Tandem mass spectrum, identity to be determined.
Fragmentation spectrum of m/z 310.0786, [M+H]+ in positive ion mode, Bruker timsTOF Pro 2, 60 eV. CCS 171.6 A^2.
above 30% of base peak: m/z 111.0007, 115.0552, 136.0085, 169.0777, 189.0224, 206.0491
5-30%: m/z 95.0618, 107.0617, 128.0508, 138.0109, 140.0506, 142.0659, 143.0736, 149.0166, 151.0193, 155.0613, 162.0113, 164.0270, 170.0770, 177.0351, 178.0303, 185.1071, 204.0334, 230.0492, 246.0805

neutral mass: 309.0703
formula: C14H16ClN3OS
rdbe: 8
groups: benzene ring, aryl chloride
smiles: CC(CS(C)=O)Nc1ccc(-c2ccccc2Cl)nn1
